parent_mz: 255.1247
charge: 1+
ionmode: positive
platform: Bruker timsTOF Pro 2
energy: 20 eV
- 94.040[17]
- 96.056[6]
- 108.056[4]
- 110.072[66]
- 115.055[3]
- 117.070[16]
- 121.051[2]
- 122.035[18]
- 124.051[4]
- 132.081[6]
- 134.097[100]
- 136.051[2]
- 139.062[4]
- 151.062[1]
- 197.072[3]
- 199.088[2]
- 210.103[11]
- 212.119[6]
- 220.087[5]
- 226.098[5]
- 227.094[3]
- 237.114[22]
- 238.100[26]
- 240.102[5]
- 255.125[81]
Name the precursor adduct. [M+H]+
Candidate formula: C14H14N4O
Top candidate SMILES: Nc1nccnc1C(=O)NC1(c2ccccc2)CC1
